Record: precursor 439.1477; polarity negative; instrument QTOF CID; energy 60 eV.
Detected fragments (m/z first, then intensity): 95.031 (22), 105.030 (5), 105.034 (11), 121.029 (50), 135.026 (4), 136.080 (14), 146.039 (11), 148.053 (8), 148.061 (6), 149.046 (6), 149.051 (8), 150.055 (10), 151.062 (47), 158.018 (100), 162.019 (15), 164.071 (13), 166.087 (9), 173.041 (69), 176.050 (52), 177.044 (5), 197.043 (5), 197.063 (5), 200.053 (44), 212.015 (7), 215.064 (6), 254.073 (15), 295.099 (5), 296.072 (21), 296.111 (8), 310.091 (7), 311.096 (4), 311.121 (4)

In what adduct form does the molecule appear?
[M+HCOO]-
Neutral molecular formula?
C20H21F3N2O3
Compound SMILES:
COc1cc(CN(C)C(=O)NC2CC2c2ccc(F)cc2)ccc1OC(F)F
